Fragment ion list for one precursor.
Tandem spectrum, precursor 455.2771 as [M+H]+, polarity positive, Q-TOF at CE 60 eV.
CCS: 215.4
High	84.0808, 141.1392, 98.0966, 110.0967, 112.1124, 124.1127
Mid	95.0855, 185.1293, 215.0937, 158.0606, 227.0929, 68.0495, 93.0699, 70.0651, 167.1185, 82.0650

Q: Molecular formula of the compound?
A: C24H34N6O3
Q: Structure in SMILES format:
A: Cc1ccc2c(c1)c(=O)n(C)c1nnc(CN3CCCCC3C(C)NC(=O)OC(C)(C)C)n21
